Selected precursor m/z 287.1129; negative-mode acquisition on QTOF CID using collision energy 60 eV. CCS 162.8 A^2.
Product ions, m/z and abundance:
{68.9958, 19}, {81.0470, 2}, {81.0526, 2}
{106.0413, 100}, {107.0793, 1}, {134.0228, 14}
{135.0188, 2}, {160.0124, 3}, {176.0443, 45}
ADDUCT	[M-H]-
NEUTRAL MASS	288.1198
PRECURSOR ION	C12H14F3N4O-
FRAGMENTS	176.0443 C6H5F3N3-; 160.0124 C5HF3N3-; 106.0413 C5H4N3-; 68.9958 CF3-
FORMULA	C12H15F3N4O
RDBE	6
GROUPS	lactam; aniline nitrogen; pyrimidine; trifluoromethyl
SMILES	Cc1cc(C(F)(F)F)nc(NC2CCC(=O)NC2C)n1
